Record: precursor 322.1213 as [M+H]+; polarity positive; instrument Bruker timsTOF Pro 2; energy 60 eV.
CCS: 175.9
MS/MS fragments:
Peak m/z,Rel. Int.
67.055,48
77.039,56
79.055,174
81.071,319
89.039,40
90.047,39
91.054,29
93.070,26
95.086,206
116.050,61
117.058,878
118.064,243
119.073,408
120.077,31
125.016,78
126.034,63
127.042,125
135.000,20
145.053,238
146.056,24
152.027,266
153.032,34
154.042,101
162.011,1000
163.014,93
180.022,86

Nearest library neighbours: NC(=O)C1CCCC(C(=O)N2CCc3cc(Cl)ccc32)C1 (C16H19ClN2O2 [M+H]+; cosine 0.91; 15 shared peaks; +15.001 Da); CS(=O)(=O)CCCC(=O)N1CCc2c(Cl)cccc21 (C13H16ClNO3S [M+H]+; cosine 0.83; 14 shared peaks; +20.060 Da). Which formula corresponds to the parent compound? C17H20ClNO3. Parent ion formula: C17H21ClNO3+. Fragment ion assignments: 162.011 C9H5ClN+; 152.027 C8H7ClN+; 119.073 C8H9N+; 117.058 C8H7N+; 81.071 C6H9+. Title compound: 4-[2-(5-chloro-2,3-dihydro-1H-indol-1-yl)-2-oxoethyl]cyclohexane-1-carboxylic acid. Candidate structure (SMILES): O=C(O)C1CCC(CC(=O)N2CCc3cc(Cl)ccc32)CC1.
